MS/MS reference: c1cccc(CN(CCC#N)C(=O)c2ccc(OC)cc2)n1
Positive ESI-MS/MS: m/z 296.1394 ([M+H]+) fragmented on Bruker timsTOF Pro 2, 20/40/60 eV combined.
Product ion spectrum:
# medium, 5-30%
77.040 92.026 107.050
# tall, >30%
135.045
Ion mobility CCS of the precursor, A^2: 168.1
